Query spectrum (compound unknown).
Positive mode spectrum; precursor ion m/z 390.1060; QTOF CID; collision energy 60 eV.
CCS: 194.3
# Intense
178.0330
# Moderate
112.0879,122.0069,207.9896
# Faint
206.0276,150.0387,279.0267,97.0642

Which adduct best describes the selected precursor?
[M+H]+
Precursor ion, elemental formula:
C17H20N5O2S2+
Which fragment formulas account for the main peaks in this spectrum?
207.9896 C9H6NOS2+; 112.0879 C5H10N3+
What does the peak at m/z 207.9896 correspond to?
C9H6NOS2+
Single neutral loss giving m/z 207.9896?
C8H14N4O
What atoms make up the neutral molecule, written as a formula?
C17H19N5O2S2
Key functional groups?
amide; thioether; thiophene; pyrazole; pyrimidine
Output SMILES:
Cc1cc(NC(=O)CSc2nc3sc4c(c3c(=O)n2C)CCC4)n(C)n1
